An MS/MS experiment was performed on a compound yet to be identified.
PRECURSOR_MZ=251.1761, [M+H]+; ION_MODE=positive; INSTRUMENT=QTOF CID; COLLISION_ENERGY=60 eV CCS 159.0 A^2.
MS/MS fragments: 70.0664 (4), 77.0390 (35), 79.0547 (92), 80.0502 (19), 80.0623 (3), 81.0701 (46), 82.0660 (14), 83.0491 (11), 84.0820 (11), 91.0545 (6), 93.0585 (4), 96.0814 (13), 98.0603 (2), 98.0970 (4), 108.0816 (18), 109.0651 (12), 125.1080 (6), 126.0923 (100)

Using [M+H]+, the arithmetic 251.1761 - 1.0073 gives 250.1688 Da for M.
Neutral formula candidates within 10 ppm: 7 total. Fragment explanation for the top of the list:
C7H22N8S 0.0 ppm, 53%
C14H22N2O2 +2.8 ppm, 100%
C7H19FN8O +8.9 ppm, 54%
With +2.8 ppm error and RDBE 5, C14H22N2O2 fits the fragments better than the alternatives.
So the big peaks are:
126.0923 C7H12NO+, loss of C7H11NO
108.0816 C7H10N+, loss of C7H13NO2
82.0660 C5H8N+, loss of C9H15NO2
81.0701 C6H9+, loss of C8H14N2O2
80.0502 C5H6N+, loss of C9H17NO2
79.0547 C6H7+, loss of C8H16N2O2
77.0390 C6H5+, loss of C8H18N2O2
Possible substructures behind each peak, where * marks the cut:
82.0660 *C1CCCN(*)C1
81.0701 *C1CC1C1CC1
80.0502 *C1CCCN(*)C1
79.0547 *C1CC1C1CC1
Verdict: NC(=O)CC1CCCN(C(=O)C2CC2C2CC2)C1 (formula C14H22N2O2).
